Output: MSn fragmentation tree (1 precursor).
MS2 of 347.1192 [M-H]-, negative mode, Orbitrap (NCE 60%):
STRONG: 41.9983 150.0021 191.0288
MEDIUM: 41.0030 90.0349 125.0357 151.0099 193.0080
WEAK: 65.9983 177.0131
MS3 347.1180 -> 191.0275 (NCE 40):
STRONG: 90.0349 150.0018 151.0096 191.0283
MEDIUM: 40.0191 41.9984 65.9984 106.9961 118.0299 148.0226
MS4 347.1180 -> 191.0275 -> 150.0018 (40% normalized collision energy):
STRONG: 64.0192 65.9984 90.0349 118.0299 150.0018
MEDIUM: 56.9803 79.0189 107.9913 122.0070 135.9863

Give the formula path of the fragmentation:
C16H19N4O3S- -(C7H12N2O2)-> C9H7N2OS- -(C2H3N)-> C7H4NOS-
1. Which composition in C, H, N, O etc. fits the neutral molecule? C16H20N4O3S
2. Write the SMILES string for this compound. Cc1cc(C(=O)Nc2sc3c(c2C(N)=O)CCN(C(C)C)C3)no1
